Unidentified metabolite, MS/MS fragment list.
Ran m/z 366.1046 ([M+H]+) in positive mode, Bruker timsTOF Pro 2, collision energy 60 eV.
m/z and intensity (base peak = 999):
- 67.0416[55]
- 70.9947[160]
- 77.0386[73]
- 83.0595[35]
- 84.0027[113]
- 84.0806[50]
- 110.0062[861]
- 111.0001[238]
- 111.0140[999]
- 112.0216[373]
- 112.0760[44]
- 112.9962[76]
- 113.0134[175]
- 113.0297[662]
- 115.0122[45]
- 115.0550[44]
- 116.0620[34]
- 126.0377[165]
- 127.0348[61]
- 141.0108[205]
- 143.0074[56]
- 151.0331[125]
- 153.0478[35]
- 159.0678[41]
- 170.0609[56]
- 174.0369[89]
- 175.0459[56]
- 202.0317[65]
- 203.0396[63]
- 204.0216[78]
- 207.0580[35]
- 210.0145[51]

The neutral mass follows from [M+H]+ as 366.1046 - 1.0073 = 365.0973 Da.
Searched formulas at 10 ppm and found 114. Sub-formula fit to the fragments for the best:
C12H17F2N5O4S +1.1 ppm, 91%
C15H19N5O2S2 -1.9 ppm, 92%
C17H20ClN3O2S +2.3 ppm, 96%
C13H13F2N9S -2.6 ppm, 91%
C16H20N3O3PS +2.8 ppm, 96%
Explained-intensity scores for C17H20ClN3O2S and C16H20N3O3PS are indistinguishable; the molecular formula is C17H20ClN3O2S (+2.3 ppm, RDBE 9).
Going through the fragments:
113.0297 C5H7NS+, loss of C12H14ClN2O2
112.0216 C5H6NS+, loss of C12H15ClN2O2
111.0140 C5H5NS+, loss of C12H16ClN2O2
111.0001 C6H4Cl+, loss of C11H17N3O2S
110.0062 C5H4NS+, loss of C12H17ClN2O2
Compound: CN1CC(NCc2csc(COc3ccc(Cl)cc3)n2)CCC1=O; Formula: C17H20ClN3O2S
